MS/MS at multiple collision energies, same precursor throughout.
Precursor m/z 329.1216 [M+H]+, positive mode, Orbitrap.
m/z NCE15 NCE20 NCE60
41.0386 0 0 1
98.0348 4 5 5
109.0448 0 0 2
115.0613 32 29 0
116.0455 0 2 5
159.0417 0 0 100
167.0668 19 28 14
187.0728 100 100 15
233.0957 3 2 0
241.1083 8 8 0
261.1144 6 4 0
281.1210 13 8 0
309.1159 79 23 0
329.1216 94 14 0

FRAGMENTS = 309.1159 C14H15F2N4O2+; 281.1210 C13H15F2N4O+; 187.0728 C10H10F3+; 167.0668 C10H9F2+; 115.0613 C3H7N4O+
FORMULA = C14H15F3N4O2
SMILES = CC(C)(C(=O)NCc1n[nH]c(=O)[nH]1)c1cccc(C(F)(F)F)c1
